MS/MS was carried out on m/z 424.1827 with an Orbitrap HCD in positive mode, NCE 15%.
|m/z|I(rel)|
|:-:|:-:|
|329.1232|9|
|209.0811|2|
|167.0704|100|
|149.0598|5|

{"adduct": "[M+NH4]+", "candidate_formulas": "C21H27ClN2O2S (+1.7 ppm), C13H25F3N4O5S (-2.2 ppm), C17H20F2N8S (-2.7 ppm), C26H24ClFO (-2.7 ppm), C17H26O11 (+3.4 ppm); 79 CHNOPSFCl formulas within 5 ppm", "formula": "C17H26O11", "class": "Lipids and lipid-like molecules > Prenol lipids > Terpene glycosides", "np_class": "Terpenoids / Monoterpenoids / Iridoids monoterpenoids", "groups": "ester, alcohol, glycoside", "smiles": "CC(=O)OC1(C)CC(O)C2(O)C=COC(OC3OC(CO)C(O)C(O)C3O)C12", "name": "8-O-Acetylharpagide"}
